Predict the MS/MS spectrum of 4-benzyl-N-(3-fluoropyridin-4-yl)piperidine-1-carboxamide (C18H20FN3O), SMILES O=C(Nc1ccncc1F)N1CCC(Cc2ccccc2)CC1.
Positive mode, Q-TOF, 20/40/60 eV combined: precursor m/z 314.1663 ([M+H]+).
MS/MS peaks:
[
314.167:66
202.123:13
176.144:77
157.102:2
139.031:100
131.086:5
129.070:4
117.071:19
115.055:5
114.035:7
105.071:3
91.055:68
]
